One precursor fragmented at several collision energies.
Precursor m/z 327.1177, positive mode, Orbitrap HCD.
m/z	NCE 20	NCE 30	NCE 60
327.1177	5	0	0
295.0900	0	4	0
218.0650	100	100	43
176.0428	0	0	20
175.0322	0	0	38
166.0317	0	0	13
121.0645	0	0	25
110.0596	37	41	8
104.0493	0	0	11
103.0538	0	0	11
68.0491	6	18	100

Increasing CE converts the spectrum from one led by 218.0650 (C7H7F3N5+) to one led by 68.0491 (C4H6N+).
adduct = [M+H]+
fragments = 218.0650 C7H7F3N5+; 110.0596 C6H8NO+; 68.0491 C4H6N+
formula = C13H13F3N6O
smiles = n12ncnc1nc(C(F)(F)F)cc2N(C)Cc1c(C)noc1C
